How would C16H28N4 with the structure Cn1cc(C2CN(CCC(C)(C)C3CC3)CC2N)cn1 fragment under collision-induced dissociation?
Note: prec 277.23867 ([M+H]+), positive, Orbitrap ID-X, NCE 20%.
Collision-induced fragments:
(140.14328,3)
(179.12913,13)
(260.21214,19)
(277.23881,100)
